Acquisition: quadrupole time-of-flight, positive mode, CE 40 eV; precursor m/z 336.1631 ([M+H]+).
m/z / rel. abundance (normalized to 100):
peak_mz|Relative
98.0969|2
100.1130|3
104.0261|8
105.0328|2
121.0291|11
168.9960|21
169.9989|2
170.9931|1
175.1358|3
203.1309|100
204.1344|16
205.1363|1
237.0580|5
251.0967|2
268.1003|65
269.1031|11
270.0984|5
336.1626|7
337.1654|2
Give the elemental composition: C18H25NO3S
Annotated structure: CC1CCN(C(=O)c2ccc(S(=O)(=O)C3CCCC3)cc2)CC1
